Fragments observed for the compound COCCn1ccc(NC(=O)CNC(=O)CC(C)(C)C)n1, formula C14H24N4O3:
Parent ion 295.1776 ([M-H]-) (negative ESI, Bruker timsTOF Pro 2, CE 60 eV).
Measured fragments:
81.033   36.9%;
82.041   6.1%;
94.040   2.7%;
108.021   100.0%;
108.057   2.0%;
139.062   3.8%
CCS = 182.8
